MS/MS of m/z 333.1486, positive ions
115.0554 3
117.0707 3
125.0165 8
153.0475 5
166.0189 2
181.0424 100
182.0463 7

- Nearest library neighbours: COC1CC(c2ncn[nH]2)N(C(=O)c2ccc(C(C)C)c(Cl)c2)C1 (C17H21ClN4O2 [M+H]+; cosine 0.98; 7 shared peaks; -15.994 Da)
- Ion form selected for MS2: [M+H]+
- Formulas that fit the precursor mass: C13H22FN4O3P (-0.1 ppm), C17H21ClN4O (+2.8 ppm), C20H19F3O (+7.6 ppm); 58 CHNOPSFCl formulas within 10 ppm
- MolecularFormula: C17H21ClN4O
- What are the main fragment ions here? 181.0424 C10H10ClO+; 153.0475 C9H10Cl+; 125.0165 C7H6Cl+; 117.0707 C9H9+
- Predicted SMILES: CC(C)c1ccc(C(=O)N2CCCC(c3nnc[nH]3)C2)cc1Cl
- Instrument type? Bruker timsTOF Pro 2
- Collision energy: 40 eV
- CCS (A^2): 183.8
